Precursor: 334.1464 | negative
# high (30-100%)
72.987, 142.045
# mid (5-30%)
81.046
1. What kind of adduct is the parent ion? [M-H]-
2. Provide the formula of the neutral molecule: C14H21N7OS
3. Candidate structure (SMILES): CCCc1nnc(NC(=O)NCc2nnc3n2CCCCC3)s1
4. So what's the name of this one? 3-(5-propyl-1,3,4-thiadiazol-2-yl)-1-({5H,6H,7H,8H,9H-[1,2,4]triazolo[4,3-a]azepin-3-yl}methyl)urea
5. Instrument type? Bruker timsTOF Pro 2
6. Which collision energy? 40 eV
7. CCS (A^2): 183.9
